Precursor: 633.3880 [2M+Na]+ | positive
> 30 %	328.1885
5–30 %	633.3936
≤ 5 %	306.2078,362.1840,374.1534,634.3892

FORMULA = C18H27NO3
FRAGMENTS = 328.1885 C18H27NNaO3+
INSTRUMENT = Bruker timsTOF Pro 2
COLLISION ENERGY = 20 eV
CCS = 256.2
